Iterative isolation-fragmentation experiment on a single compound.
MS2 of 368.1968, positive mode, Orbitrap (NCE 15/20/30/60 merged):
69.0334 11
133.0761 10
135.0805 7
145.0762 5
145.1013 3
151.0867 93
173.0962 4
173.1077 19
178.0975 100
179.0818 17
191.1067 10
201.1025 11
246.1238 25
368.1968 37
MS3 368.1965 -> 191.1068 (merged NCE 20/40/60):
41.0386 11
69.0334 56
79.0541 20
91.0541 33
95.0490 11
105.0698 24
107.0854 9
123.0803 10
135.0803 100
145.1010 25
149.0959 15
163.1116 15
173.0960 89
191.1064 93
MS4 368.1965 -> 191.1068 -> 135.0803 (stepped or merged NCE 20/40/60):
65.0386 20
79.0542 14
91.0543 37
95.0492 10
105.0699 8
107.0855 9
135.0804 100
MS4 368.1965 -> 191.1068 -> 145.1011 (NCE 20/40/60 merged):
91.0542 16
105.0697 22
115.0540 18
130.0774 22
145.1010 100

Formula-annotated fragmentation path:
C21H26N3O3+ -(C9H11N3O)-> C12H15O2+ -(C3H4O)-> C9H11O+
C21H26N3O3+ -(C9H11N3O)-> C12H15O2+ -(CH2O2)-> C11H13+
Q: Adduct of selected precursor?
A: [M+H]+
Q: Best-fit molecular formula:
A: C21H25N3O3
Q: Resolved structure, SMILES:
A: Cc1ccc(OCCCC(=O)N2CCCc3ccc(C(N)=O)nc32)cc1C
